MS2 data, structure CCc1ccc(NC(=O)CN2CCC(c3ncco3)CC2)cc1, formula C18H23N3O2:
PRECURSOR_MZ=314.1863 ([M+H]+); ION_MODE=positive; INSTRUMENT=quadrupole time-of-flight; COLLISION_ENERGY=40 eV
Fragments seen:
{94.0658 4, 96.0814 75, 122.0605 100, 165.1026 83}
CCS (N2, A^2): 181.9
